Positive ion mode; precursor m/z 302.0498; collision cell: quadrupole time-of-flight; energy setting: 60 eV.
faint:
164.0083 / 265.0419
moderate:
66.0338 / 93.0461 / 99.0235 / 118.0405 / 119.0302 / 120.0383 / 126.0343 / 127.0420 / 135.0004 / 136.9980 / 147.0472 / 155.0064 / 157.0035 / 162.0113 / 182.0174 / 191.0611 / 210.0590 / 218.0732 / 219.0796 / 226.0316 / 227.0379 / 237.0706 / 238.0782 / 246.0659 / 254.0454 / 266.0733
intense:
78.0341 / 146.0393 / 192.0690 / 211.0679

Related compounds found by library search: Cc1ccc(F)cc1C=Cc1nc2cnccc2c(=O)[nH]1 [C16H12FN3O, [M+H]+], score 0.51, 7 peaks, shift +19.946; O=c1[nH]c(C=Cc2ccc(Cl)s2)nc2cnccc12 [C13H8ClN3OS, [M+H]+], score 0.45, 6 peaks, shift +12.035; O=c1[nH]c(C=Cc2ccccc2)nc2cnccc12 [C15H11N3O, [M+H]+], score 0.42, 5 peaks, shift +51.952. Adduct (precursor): [M+H]+. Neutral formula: C15H9ClFN3O. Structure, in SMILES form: Fc1cccc(Cl)c1C=Cc1nc2cnccc2c(=O)[nH]1.
